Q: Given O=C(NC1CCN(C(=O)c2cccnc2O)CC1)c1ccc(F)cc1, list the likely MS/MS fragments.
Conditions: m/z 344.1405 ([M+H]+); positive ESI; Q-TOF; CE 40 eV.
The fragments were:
223.1246[11%]
206.0977[3%]
122.0247[100%]
94.0293[14%]
84.0812[18%]
Ion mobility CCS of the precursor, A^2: 180.5
